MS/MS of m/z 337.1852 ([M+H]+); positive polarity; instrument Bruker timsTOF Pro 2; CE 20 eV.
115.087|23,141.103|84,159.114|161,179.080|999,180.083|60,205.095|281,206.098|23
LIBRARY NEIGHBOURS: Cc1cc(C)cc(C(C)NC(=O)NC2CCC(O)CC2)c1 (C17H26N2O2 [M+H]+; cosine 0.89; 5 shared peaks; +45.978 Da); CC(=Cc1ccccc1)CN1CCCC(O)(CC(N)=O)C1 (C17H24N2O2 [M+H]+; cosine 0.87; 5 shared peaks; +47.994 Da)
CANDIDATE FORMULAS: C14H23F3N4O2 (+1.8 ppm), C9H24ClF3N8 (+4.4 ppm), C14H26F2N4OS (-4.8 ppm), C13H25FN4O5 (-8.8 ppm); 31 CHNOPSFCl formulas within 10 ppm
FORMULA: C14H23F3N4O2
FRAGMENTS: 205.095 C9H12F3N2+, 179.080 C7H10F3N2+, 159.114 C7H15N2O2+
GROUPS: alcohol, urea, pyrazole, trifluoromethyl
SMILES: Cc1nn(CC(F)(F)F)c(C)c1C(C)NC(=O)NCC(C)(C)O
